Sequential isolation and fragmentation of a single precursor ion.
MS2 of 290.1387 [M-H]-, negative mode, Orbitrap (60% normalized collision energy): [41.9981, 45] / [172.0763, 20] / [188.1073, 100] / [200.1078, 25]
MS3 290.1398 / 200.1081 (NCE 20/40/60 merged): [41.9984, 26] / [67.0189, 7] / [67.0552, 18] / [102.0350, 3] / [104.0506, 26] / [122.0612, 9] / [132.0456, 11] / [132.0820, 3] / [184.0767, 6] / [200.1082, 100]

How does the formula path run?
C16H20NO4-, minus C3H6O3 gives C13H14NO-
{"formula": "C16H21NO4", "smiles": "O=C(O)CCN(Cc1ccccc1)C(=O)C1CCOCC1"}
